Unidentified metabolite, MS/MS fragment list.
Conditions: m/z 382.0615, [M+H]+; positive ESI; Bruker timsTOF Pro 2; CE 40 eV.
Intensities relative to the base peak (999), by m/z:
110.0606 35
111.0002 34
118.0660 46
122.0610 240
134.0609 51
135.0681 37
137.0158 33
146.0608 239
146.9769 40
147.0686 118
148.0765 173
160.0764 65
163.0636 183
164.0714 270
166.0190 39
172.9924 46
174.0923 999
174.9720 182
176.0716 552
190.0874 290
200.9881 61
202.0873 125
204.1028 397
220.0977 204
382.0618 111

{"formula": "C18H17Cl2NO4", "groups": "lactam; alcohol; benzene ring; aryl chloride", "smiles": "O=C1CCc2ccc(OCC(O)COc3ccc(Cl)cc3Cl)cc2N1"}
